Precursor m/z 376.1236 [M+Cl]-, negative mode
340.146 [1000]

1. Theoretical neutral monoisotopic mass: 341.1540
2. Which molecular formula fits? C19H20FN3O2
3. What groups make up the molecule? amide, urea, benzene ring, pyrrolidine, aryl fluoride
4. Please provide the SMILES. NC(=O)c1ccc(NC(=O)N2CCCC2Cc2ccc(F)cc2)cc1
5. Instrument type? Orbitrap ID-X
6. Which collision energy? 15% (normalized)
